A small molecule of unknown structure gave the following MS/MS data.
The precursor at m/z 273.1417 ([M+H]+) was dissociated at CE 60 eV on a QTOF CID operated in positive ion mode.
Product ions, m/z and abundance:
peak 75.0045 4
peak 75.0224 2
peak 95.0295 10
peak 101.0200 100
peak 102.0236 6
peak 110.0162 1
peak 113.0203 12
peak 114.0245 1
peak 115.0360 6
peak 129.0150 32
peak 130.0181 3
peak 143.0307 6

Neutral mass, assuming [M+H]+: 273.1417 - 1.0073 = 272.1344 Da.
Mass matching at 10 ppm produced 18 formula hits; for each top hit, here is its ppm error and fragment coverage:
C8H16N8O3 -0.4 ppm, 86%
C13H18F2N2O2 +2.9 ppm, 99%
C8H21FN4O3S +9.5 ppm, 85%
Only C13H18F2N2O2 explains m/z 95.0295, assigning it to C6H4F+; C8H16N8O3 does not.
Record: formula C13H18F2N2O2; mass accuracy +2.9 ppm; RDBE 5; chosen by fragment support.
The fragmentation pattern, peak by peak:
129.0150 C6H3F2O+, loss of C7H16N2O
115.0360 C6H5F2+, loss of C7H14N2O2
113.0203 C6H3F2+, loss of C7H16N2O2
101.0200 C5H3F2+, loss of C8H16N2O2
95.0295 C6H4F+, loss of C7H15FN2O2
Here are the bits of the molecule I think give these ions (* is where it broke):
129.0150 *Oc1ccc(F)cc1F
115.0360 *c1ccc(F)cc1F
113.0203 *c1ccc(F)cc1F
These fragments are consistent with 1-[1-(2,4-difluorophenoxy)propan-2-yl]-3-(propan-2-yl)urea, C13H18F2N2O2 (CC(C)NC(=O)NC(C)COc1ccc(F)cc1F).
